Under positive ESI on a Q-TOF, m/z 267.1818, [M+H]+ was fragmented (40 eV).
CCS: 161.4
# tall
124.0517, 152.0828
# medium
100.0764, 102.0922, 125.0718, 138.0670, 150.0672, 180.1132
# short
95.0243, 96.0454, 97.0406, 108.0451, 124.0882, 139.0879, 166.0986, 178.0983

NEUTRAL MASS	266.1743
PRECURSOR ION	C13H23N4O2+
FORMULA	C13H22N4O2
GROUPS	alcohol, tertiary amine, pyrimidine
SMILES	CCOc1cc(N2CCCN(CCO)CC2)ncn1
